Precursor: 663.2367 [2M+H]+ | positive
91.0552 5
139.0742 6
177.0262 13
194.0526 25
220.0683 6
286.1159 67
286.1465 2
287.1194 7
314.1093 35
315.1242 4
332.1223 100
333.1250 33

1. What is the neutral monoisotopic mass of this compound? 331.1144
2. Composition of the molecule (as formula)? C14H16F3N3O3
3. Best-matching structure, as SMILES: Cc1c(C(F)(F)F)n[nH]c1C(=O)NC1CC2CC(C(=O)O)CC21
4. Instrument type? Bruker timsTOF Pro 2
5. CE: 40 eV
6. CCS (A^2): 231.5
